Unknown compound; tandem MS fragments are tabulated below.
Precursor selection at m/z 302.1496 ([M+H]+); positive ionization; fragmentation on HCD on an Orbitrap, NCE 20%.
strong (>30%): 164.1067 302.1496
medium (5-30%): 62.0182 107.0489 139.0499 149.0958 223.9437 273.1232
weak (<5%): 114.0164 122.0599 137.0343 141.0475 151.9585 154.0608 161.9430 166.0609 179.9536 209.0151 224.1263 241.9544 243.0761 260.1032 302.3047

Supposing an [M+H]+ ion, M works out to 302.1496 - 1.0073 = 301.1423 Da.
5 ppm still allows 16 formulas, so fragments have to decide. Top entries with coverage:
C16H19N3O3 -1.1 ppm, 70%
C11H20ClN7O +1.8 ppm, 45%
C10H20N7O2P +2.4 ppm, 66%
C9H16FN9O2 +4.1 ppm, 66%
C13H20FN3O4 -4.9 ppm, 66%
Most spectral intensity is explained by C16H19N3O3; it sits at -1.1 ppm with RDBE 9.
Which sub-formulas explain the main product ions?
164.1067 C10H14NO+, loss of C6H6N2O2
154.0608 C6H8N3O2+, loss of C10H12O
149.0958 C10H13O+, loss of C6H7N3O2
139.0499 C6H7N2O2+, loss of C10H13NO
137.0343 C6H5N2O2+, loss of C10H15NO
107.0489 C7H7O+, loss of C9H13N3O2; hydroxybenzyl
It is 2-METHOXY-N-[(4-PROPOXYPHENYL)METHYL]PYRIMIDINE-5-CARBOXAMIDE, C16H19N3O3; SMILES string CCCOc1ccc(CNC(=O)c2cnc(OC)nc2)cc1.
